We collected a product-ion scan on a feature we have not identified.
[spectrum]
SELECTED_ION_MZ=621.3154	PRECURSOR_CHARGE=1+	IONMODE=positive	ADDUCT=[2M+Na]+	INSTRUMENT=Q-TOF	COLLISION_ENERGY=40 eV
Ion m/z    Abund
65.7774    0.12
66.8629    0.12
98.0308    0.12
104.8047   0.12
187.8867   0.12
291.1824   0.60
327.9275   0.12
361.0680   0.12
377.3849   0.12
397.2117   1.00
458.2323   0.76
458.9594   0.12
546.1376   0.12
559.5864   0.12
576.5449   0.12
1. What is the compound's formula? C17H21N3O2
2. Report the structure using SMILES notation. C=CCC1(NC(=O)CNc2ccc(C#N)cc2)CCOCC1
